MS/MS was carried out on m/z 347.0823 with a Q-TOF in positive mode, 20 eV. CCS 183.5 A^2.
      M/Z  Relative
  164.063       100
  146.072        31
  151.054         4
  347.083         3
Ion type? [M+H]+. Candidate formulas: C15H12ClFN6O (+1.5 ppm), C13H16F5O3P (-2.0 ppm), C21H15O3P (-2.5 ppm), C10H20FN2O6PS (-3.9 ppm); 112 CHNOPSFCl formulas within 10 ppm. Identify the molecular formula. C15H12ClFN6O. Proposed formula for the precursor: C15H13ClFN6O+. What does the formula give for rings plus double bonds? 12. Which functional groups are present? amide, aniline nitrogen, benzene ring, aryl fluoride, aryl chloride. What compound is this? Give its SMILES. O=C(CNc1cc(-n2cnnn2)ccc1F)Nc1ccccc1Cl.
